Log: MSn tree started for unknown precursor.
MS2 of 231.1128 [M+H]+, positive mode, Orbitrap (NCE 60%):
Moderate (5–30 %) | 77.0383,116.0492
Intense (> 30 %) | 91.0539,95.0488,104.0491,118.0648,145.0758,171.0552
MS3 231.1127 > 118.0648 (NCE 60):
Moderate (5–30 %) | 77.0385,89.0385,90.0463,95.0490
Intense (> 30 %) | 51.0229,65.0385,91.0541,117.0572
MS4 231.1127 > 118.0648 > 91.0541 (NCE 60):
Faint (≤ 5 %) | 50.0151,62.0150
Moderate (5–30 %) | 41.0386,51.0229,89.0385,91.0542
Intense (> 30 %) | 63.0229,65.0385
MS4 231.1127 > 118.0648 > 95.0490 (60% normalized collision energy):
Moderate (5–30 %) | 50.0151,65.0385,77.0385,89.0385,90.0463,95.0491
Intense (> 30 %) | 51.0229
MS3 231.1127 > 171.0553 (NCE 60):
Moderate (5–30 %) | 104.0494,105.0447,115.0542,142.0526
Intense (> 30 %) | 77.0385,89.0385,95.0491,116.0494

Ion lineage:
C13H15N2O2+ -(C3H8O)-> C10H7N2O+
Formula: C13H14N2O2
Smiles: CC(C)c1c(C(=O)O)cnn1-c1ccccc1
Name: 5-isopropyl-1-phenyl-1H-pyrazole-4-carboxylic acid
